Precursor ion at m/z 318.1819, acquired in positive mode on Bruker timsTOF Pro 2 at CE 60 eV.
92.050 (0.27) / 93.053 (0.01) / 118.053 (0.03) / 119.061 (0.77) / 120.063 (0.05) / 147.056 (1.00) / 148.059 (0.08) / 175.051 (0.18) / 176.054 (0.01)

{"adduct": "[M+H]+", "candidate_formulas": "C12H26F3N3OS (-0.8 ppm), C8H25FN7O3P (+1.8 ppm), C17H23N3O3 (+2.2 ppm); 22 CHNOPSFCl formulas within 10 ppm", "formula": "C17H23N3O3", "fragments": "175.051 C9H7N2O2+; 147.056 C8H7N2O+; 119.061 C7H7N2+", "smiles": "C1CN(C(=O)c2ccc3[nH]c(=O)n(C)c3c2)CC1OCC(C)C"}
